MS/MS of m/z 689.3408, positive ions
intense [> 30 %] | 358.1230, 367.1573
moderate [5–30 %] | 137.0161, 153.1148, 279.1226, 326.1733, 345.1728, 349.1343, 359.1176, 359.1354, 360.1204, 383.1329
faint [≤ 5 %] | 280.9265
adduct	[2M+H]+
formula	C15H22F2N4O3
rdbe	6
smiles	CCOC(=O)c1nc(C2CCN(C(=O)CCC(C)(F)F)CC2)n[nH]1
instrument	Bruker timsTOF Pro 2
collision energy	20/40/60 eV combined
ccs	242.8
